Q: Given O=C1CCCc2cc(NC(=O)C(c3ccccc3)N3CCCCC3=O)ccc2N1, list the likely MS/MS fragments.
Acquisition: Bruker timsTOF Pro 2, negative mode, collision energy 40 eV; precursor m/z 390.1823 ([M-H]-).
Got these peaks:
strong (>30%): 83.050 159.057 201.067
medium (5-30%): 81.035 175.088
weak (<5%): 104.050 157.043 188.109
CCS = 205.9
